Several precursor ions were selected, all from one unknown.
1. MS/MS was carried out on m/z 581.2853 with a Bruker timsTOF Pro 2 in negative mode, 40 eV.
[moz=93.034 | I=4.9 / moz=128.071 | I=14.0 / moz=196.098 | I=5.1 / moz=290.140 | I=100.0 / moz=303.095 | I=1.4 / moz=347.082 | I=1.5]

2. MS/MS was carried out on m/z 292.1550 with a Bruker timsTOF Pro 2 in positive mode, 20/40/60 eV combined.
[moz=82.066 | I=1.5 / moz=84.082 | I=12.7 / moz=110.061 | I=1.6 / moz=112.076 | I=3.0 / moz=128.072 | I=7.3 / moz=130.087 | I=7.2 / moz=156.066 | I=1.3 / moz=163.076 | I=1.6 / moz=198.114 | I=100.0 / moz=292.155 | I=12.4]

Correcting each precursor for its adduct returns 291.1463 from 581.2853 as [2M-H]-, 291.1477 from 292.1550 as [M+H]+.
1. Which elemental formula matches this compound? C16H21NO4
2. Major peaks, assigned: from the [M+H]+ precursor, 198.114 C10H16NO3+, 130.087 C6H12NO2+, 128.072 C6H10NO2+, 84.082 C5H10N+
3. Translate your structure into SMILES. CC1(C(=O)O)CCN(C(=O)CCCOc2ccccc2)C1
